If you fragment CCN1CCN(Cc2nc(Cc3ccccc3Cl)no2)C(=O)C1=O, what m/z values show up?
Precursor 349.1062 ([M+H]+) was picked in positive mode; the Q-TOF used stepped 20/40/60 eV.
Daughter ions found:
**above 30% of base peak** 125.0163 [C7H6Cl+], 127.0876 [C6H11N2O+], 349.1076 [C16H18ClN4O3+]
**5-30%** 89.0396 [C7H5+], 99.0928 [C5H11N2+], 155.0825 [C7H11N2O2+], 183.0772
**below 5%** 82.0668 [C5H8N+], 99.0006, 143.0826 [C6H11N2O2+], 167.0376 [C8H8ClN2+]
CCS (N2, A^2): 175.5
